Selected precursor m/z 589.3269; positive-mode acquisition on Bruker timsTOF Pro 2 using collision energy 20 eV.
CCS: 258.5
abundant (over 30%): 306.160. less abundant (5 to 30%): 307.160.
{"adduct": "[2M+Na]+", "formula": "C17H21N3O"}
